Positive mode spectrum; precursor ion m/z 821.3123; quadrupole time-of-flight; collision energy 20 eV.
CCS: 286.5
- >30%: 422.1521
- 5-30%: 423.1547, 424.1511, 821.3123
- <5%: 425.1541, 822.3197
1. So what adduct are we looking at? [2M+Na]+
2. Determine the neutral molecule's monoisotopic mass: 399.1617
3. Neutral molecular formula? C21H25N3O3S
